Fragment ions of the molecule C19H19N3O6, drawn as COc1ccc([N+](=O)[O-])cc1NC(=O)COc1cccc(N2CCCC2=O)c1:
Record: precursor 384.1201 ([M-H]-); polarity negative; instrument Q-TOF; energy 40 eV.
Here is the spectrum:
strong (>30%): 176.071 179.010
medium (5-30%): 152.022 163.015 311.091
weak (<5%): 133.017
Collision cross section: 188.4
